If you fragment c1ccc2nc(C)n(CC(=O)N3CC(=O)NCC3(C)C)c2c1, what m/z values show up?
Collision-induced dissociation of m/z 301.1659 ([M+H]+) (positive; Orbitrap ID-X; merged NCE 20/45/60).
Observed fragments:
INTENSE: 301.1660 [C16H21N4O2+] / 202.0975 [C11H12N3O+]. MODERATE: 173.0711 [C10H9N2O+] / 146.0838 [C9H10N2+] / 145.0759 [C9H9N2+] / 131.0603 [C8H7N2+] / 127.0865 [C6H11N2O+] / 84.0806 [C5H10N+].
